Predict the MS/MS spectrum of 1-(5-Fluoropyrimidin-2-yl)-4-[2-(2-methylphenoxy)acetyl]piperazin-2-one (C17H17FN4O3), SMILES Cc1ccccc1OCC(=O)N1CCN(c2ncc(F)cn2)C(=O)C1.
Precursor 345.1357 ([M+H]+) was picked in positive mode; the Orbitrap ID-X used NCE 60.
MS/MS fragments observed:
56.049 24 C3H6N+; 85.052 49 C4H7NO+; 91.054 59 C7H7+; 93.070 17 C7H9+; 109.065 17 C7H9O+; 121.065 57 C8H9O+; 140.062 100 C6H7FN3+; 154.077 29 C7H9FN3+; 167.073 11 C7H8FN4+; 179.073 11 C8H8FN4+; 181.088 18 C8H10FN4+; 195.068 74 C8H8FN4O+
